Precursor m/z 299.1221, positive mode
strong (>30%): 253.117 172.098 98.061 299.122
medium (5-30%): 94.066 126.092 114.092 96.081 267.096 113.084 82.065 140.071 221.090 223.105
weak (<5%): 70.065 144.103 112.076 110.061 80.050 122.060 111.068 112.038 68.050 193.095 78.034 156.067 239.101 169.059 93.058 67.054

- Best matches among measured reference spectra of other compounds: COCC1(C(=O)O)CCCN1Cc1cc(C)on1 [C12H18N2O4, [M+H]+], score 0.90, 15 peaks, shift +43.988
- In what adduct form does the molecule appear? [M+H]+
- Deduce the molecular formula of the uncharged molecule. C11H17F3N2O4
- Major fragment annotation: 267.096 C10H14F3N2O3+; 253.117 C10H16F3N2O2+; 172.098 C8H14NO3+; 126.092 C7H12NO+; 114.092 C6H12NO+; 98.061 C5H8NO+; 96.081 C6H10N+; 94.066 C6H8N+
- What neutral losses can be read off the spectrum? CH4O (methanol) to 267.096, CH2O2 (formic acid (or H2O + CO)) to 253.117
- Tentative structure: N(CC(F)(F)F)C(=O)CN1CCCC1(COC)C(=O)O
- MS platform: Bruker timsTOF Pro 2
- Energy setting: 20/40/60 eV combined
- Collision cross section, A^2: 160.5
